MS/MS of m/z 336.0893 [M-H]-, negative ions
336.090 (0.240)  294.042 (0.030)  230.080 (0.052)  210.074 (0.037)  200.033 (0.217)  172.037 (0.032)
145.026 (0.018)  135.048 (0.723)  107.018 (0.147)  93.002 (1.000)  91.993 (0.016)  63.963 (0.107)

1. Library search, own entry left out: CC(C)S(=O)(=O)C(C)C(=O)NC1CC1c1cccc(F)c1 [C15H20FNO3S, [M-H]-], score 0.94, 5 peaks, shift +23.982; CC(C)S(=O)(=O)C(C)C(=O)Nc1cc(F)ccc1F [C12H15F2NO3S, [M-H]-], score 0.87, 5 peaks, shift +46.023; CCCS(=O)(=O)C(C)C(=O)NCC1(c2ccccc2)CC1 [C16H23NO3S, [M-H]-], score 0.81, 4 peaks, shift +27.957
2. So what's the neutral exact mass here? 337.0959
3. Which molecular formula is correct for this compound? C14H18F3NO3S
4. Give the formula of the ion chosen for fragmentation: C14H17F3NO3S-
5. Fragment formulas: 230.080 C11H11F3NO-; 210.074 C11H10F2NO-; 200.033 C9H5F3NO-; 172.037 C8H5F3N-; 135.048 C5H11O2S-; 107.018 C3H7O2S-; 93.002 C2H5O2S-; 63.963 O2S-
6. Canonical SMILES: CC(C)S(=O)(=O)C(C)C(=O)NCc1ccc(C(F)(F)F)cc1
7. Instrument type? Bruker timsTOF Pro 2
8. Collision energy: stepped 20/40/60 eV
9. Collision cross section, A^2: 173.5
